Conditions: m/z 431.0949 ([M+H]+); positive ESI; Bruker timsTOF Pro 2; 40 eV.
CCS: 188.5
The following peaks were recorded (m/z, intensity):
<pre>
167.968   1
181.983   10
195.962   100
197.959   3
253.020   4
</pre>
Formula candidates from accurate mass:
C20H25Cl2O4P (+2.0 ppm), C13H23Cl2F3N2O6 (-2.1 ppm), C20H19ClN4O3S (+2.3 ppm), C13H22ClF3O10 (+5.3 ppm); 312 CHNOPSFCl formulas within 10 ppm
Give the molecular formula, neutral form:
C20H19ClN4O3S
Assign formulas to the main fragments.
253.020 C11H10ClN2OS+, 195.962 C8H3ClNOS+
What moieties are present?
amide; benzene ring; pyridine; thiophene; aryl chloride
Output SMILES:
CCN(CC(=O)Nc1ccc(NC(C)=O)cc1)C(=O)c1cc2c(Cl)cncc2s1
